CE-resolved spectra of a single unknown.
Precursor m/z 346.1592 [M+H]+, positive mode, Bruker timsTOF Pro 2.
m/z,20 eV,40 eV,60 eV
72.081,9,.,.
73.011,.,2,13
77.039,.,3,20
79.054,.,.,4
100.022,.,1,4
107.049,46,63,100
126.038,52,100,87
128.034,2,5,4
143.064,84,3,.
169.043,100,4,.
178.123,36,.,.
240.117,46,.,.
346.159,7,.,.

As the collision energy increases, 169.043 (C7H9N2OS+) gives way to 107.049 (C7H7O+) as the dominant ion.
Q: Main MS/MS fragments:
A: 240.117 C11H18N3OS+; 178.123 C11H16NO+; 169.043 C7H9N2OS+; 143.064 C6H11N2S+; 126.038 C6H8NS+; 107.049 C7H7O+; 77.039 C6H5+
Q: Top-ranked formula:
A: C18H23N3O2S
Q: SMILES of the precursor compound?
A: C(C)(NC(=O)N(Cc1ccc(O)cc1)CC1CC1)c1nc(C)cs1
